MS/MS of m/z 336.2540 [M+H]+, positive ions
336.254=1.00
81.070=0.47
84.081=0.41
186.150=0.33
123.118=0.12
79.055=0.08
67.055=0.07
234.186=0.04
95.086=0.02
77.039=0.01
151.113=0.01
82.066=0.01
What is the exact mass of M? 335.2460. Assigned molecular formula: C20H33NO3. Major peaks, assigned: 234.186 C15H24NO+, 186.150 C10H20NO2+, 123.118 C9H15+, 84.081 C5H10N+, 81.070 C6H9+, 79.055 C6H7+, 67.055 C5H7+. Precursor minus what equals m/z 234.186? C5H10O2. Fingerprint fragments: 84.081 = tetrahydropyridinium (piperidine type). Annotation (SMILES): O=C(C1CCC2(CCC2)CC1)N1CCC(OCC2CCOC2)CC1. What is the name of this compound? 4-[(oxolan-3-yl)methoxy]-1-{spiro[3.5]nonane-7-carbonyl}piperidine. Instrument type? Bruker timsTOF Pro 2. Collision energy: stepped 20/40/60 eV. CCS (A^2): 185.8.
